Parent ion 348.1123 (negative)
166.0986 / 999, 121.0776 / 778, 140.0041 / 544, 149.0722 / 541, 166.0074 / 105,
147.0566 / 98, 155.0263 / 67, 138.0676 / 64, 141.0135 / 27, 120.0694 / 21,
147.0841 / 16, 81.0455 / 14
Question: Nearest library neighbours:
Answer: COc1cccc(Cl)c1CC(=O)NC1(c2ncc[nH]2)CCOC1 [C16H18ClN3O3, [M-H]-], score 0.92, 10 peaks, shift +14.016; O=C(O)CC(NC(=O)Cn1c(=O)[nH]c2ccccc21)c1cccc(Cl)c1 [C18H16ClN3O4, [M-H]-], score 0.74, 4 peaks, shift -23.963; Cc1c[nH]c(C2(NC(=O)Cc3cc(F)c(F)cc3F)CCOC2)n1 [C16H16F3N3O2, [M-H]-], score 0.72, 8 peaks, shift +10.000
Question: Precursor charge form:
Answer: [M-H]-
Question: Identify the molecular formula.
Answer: C17H20ClN3O3
Question: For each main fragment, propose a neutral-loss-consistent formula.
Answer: 166.0986 C8H12N3O-, 149.0722 C8H9N2O-, 121.0776 C7H9N2-
Question: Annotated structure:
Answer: COc1cccc(Cl)c1CC(=O)NC1(c2nc(C)c[nH]2)CCOC1
Question: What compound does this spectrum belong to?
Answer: 2-(2-chloro-6-methoxyphenyl)-N-[3-(4-methyl-1H-imidazol-2-yl)oxolan-3-yl]acetamide
Question: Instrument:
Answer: Bruker timsTOF Pro 2
Question: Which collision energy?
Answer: 40 eV
Question: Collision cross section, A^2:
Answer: 188.8
